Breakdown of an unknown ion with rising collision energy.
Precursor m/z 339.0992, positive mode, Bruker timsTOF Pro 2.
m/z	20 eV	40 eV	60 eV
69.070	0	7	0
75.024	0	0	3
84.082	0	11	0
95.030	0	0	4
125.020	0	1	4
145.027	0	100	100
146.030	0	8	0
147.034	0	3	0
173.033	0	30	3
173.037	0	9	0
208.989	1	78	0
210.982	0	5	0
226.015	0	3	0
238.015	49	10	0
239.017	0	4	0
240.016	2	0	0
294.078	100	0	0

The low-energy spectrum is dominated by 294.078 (C12H15F3NO2S+), the high-energy spectrum by 145.027 (C7H4F3+).
adduct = [M+H]+
fragments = 294.078 C12H15F3NO2S+, 238.015 C8H7F3NO2S+, 208.989 C7H4F3O2S+, 145.027 C7H4F3+, 84.082 C5H10N+
formula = C13H17F3N2O3S
smiles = S(=O)(=O)(NC(C(N)=O)C(C)CC)c1cccc(C(F)(F)F)c1
